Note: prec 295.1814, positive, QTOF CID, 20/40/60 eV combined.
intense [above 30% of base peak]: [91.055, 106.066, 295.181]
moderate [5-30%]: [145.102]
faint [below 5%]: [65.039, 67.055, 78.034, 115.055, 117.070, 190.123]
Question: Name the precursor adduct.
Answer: [M+H]+
Question: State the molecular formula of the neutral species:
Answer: C19H22N2O
Question: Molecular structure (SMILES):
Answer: C(c1ccccc1)C1(C(=O)NCCc2ccccn2)CCC1
